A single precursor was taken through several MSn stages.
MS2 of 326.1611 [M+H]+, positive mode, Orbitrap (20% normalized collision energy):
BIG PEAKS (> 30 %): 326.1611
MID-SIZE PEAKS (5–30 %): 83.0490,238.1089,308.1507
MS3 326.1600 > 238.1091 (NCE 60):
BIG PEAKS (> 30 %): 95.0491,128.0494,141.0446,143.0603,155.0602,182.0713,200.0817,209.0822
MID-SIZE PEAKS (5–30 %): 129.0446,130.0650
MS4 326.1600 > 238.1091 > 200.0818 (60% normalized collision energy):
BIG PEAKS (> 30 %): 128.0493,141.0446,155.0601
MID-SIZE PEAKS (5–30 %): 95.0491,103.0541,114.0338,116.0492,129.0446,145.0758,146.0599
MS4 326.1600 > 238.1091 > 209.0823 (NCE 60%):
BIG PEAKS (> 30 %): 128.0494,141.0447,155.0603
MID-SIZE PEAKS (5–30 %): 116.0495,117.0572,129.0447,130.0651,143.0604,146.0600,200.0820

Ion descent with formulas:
C17H20N5O2+ -(C4H8O2)-> C13H12N5+ -(CH3N)-> C12H9N4+
- Predicted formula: C17H19N5O2
- Annotated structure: Cc1nc(NCC2(O)CCOC2)c2cnn(-c3ccccc3)c2n1
